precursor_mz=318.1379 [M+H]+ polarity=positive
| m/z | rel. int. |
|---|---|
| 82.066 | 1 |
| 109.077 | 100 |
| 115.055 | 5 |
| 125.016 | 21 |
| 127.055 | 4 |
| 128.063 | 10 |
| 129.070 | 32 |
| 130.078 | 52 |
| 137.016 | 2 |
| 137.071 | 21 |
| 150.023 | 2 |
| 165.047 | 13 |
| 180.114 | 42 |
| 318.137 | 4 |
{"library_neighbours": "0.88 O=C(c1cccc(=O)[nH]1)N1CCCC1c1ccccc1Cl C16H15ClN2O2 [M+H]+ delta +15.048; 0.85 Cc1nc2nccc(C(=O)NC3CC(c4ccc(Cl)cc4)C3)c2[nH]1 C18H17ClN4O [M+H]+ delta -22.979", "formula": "C17H20ClN3O", "precursor_ion": "C17H21ClN3O+", "fragments": "180.114 C9H14N3O+, 130.078 C10H10+, 109.077 C6H9N2+", "groups": "amide; benzene ring; pyrazole; aryl chloride", "smiles": "Cc1nn(C)cc1CC(=O)NC1CC(c2ccc(Cl)cc2)C1", "name": "2-(1,3-dimethyl-1H-pyrazol-4-yl)-N-[(1r,3r)-3-(4-chlorophenyl)cyclobutyl]acetamide", "instrument": "Bruker timsTOF Pro 2", "collision_energy": "40 eV", "ccs": "192.1"}
